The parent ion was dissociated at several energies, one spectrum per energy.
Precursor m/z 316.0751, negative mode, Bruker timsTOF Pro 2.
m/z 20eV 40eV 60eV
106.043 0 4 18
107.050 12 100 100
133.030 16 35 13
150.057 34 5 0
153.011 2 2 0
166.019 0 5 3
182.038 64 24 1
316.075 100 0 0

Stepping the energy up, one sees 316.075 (C17H15ClNO3-) lose its lead to 107.050 (C7H7O-).
- What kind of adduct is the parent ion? [M-H]-
- Major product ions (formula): 182.038 C9H9ClNO-; 150.057 C8H8NO2-; 133.030 C8H5O2-; 107.050 C7H7O-
- What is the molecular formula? C17H16ClNO3
- Structure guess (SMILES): O=C(Cc1ccccc1O)NCc1cc(Cl)cc2c1OCC2
